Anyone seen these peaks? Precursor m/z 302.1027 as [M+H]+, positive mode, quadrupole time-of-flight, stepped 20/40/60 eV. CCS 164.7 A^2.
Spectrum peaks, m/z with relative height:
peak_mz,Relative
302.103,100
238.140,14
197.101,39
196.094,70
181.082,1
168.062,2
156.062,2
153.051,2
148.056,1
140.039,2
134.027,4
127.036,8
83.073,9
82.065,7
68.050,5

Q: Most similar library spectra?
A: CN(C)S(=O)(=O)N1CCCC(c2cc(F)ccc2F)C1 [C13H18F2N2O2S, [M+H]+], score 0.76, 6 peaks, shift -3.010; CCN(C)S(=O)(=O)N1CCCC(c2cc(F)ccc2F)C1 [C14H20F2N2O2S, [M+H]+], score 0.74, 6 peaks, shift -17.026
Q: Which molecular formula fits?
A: C14H17F2NO2S
Q: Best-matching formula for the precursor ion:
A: C14H18F2NO2S+
Q: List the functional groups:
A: sulfonamide, benzene ring, piperidine, aryl fluoride
Q: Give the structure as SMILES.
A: C1CC(c2c(F)cccc2F)CCN1S(=O)(=O)C1CC1
